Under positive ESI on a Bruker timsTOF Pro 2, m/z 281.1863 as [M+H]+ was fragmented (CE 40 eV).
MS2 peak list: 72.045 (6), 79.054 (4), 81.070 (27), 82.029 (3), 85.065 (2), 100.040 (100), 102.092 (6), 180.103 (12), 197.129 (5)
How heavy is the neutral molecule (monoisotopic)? 280.1787. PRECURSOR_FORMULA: C15H25N2O3+. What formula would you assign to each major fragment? 197.129 C10H17N2O2+, 180.103 C10H14NO2+, 102.092 C5H12NO+, 100.040 C4H6NO2+, 81.070 C6H9+, 79.054 C6H7+, 72.045 C3H6NO+. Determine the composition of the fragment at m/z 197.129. C10H17N2O2+. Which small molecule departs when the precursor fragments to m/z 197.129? C5H8O. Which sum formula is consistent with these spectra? C15H24N2O3. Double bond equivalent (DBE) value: 5. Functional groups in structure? amide, imide. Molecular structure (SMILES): CCCCC(=O)NC1CCC(N2C(=O)CCC2=O)CC1.
